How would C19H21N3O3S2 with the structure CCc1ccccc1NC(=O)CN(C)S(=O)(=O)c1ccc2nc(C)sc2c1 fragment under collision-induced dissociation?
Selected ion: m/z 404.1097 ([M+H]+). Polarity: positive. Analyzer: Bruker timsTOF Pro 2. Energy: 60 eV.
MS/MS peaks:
176.029, 159;
166.033, 28;
164.018, 73;
149.030, 569 C8H7NS+;
148.022, 1000 C8H6NS+;
132.999, 44 C7H3NS+;
121.011, 41;
108.003, 37;
106.996, 80;
104.050, 42 C7H6N+
